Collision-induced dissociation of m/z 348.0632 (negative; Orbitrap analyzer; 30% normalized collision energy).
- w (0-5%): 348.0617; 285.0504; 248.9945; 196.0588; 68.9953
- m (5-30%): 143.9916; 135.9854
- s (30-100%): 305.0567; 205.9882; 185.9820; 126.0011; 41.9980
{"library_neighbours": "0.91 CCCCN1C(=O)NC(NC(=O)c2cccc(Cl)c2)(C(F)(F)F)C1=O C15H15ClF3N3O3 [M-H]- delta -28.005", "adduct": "[M-H]-", "candidate_formulas": "C10H13ClFN7O4 (+0.9 ppm), C13H14F3N3O3S (-0.9 ppm), C9H18Cl2FN5O4 (-4.3 ppm); 51 CHNOPSFCl formulas within 5 ppm", "formula": "C13H14F3N3O3S", "precursor_ion": "C13H13F3N3O3S-", "fragments": "305.0567 C12H12F3N2O2S-, 285.0504 C12H11F2N2O2S-, 41.9980 CNO-", "groups": "amide; imide; urea; thiophene; trifluoromethyl", "smiles": "CC(C)CN1C(=O)NC(NC(=O)c2cccs2)(C(F)(F)F)C1=O"}
